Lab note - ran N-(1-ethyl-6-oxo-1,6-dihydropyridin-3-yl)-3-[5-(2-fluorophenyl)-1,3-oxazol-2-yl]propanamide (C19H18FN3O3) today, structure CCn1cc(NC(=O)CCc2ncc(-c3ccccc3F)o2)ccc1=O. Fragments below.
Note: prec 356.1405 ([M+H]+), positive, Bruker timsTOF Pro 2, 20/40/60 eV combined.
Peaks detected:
121.0453:100%
356.1410:93%
176.0513:74%
218.0619:59%
338.1297:11%
101.0388:11%
139.0870:11%
175.0869:9%
190.0672:9%
135.0605:8%
123.0244:7%
134.0476:5%
111.0559:5%
147.0563:4%
93.0450:4%
115.0543:3%
Ion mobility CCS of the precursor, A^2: 191.4
